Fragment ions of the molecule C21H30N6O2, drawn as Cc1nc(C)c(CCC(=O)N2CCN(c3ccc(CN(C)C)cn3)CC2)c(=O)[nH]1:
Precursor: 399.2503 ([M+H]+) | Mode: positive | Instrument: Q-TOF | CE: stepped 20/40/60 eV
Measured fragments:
# ProductMz,I,ion
354.193,1000,C19H24N5O2+
137.071,340,C7H9N2O+
176.119,195,C10H14N3+
179.082,187,C9H11N2O2+
133.076,181,C8H9N2+
151.087,148,C8H11N2O+
222.124,65,C11H16N3O2+
248.139,41,C13H18N3O2+
106.065,35,C7H8N+
71.061,22,
96.044,21,C5H6NO+
